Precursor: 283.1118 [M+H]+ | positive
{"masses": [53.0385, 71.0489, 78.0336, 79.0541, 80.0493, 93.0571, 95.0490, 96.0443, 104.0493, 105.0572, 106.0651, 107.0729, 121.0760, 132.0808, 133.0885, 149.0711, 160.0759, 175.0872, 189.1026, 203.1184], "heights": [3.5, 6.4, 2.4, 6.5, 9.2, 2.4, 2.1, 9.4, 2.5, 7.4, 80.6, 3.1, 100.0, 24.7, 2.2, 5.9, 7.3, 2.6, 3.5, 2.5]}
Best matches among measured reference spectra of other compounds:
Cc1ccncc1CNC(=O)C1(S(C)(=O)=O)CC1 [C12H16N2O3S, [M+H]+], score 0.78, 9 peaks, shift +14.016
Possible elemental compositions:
C13H15F5O (+0.8 ppm), C13H18N2O3S (+2.5 ppm), C18H15FO2 (-3.8 ppm), C12H23ClO3S (-4.0 ppm); 17 CHNOPSFCl formulas within 5 ppm
Formula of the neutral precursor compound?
C13H18N2O3S
Structure, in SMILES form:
CC(NC(=O)C1(S(C)(=O)=O)CCC1)c1cccnc1
Instrument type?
Orbitrap ID-X
Energy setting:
60% (normalized)
